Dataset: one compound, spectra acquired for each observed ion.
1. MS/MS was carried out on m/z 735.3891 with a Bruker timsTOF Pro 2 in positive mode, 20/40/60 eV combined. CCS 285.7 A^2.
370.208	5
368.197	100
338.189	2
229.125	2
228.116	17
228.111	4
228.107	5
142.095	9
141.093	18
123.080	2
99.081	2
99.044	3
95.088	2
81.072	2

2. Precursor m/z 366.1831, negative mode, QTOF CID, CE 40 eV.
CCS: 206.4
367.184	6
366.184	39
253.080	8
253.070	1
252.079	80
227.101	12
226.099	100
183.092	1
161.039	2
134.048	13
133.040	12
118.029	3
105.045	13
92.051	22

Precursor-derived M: 367.1909 from 735.3891 as [2M+H]+, 367.1904 from 366.1831 as [M-H]-.
Which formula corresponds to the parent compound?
C21H25N3O3
Annotate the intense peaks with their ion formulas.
from the [M-H]- precursor, 252.079 C14H10N3O2-, 226.099 C13H12N3O-, 134.048 C7H6N2O-, 105.045 C6H5N2-, 92.051 C6H6N-
Write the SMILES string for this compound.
O=C(CCC1CCCCO1)Nc1ccc(C(=O)NCc2ccncc2)cc1
